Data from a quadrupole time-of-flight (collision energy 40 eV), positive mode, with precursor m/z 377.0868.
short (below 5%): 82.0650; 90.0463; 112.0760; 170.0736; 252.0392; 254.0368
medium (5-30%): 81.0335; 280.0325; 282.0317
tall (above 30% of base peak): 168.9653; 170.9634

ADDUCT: [M+H]+
NEUTRAL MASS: 376.0786
FORMULA: C18H21BrN2O2
FRAGMENTS: 280.0325 C13H15BrNO+, 168.9653 C7H6Br+, 81.0335 C5H5O+
SMILES: O=C(NCc1ccco1)C1CCN(Cc2ccc(Br)cc2)CC1
NAME: 1-[(4-bromophenyl)methyl]-N-[(furan-2-yl)methyl]piperidine-4-carboxamide
